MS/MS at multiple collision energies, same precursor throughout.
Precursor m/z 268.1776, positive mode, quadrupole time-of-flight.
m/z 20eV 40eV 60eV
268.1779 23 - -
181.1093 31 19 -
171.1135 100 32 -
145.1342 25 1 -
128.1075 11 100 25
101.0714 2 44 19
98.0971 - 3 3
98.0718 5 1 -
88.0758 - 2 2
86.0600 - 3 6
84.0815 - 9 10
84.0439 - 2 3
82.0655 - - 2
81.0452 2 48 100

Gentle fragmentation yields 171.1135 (C8H15N2O2+) as the main ion, while stronger fragmentation makes 81.0452 (C4H5N2+) the main ion.
1. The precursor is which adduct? [M+H]+
2. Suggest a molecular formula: C12H21N5O2
3. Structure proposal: CC(CN1CCOCC1)NC(=O)NCc1cc[nH]n1
